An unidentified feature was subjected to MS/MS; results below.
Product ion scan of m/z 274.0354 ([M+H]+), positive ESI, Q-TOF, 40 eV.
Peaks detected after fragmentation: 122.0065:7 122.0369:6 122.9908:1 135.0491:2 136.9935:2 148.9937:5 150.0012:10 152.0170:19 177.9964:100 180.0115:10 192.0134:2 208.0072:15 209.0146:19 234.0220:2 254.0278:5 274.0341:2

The [M+H]+ assignment implies a neutral mass of 274.0354 - 1.0073 = 273.0281 Da.
Of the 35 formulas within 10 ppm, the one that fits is C11H9F2NO3S (+3.7 ppm, RDBE 7).
My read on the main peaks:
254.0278 C11H9FNO3S+, loss of hydrogen fluoride (FH)
209.0146 C9H7NO3S+, loss of C2H3F2
208.0072 C9H6NO3S+, loss of C2H4F2
180.0115 C8H6NO2S+, loss of C3H4F2O
150.0012 C7H4NOS+, loss of C4H6F2O2
Parts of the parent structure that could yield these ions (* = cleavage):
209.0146 *Sc1nc2ccc(C(=O)OC)cc2o1
208.0072 *Sc1nc2ccc(C(=O)OC)cc2o1
180.0115 *Sc1nc2ccc(C(*)=O)cc2o1
150.0012 *Sc1nc2ccc(*)cc2o1
Result: methyl 2-[(2,2-difluoroethyl)sulfanyl]-1,3-benzoxazole-6-carboxylate | C11H9F2NO3S | O(C)C(=O)c1ccc2nc(SCC(F)F)oc2c1
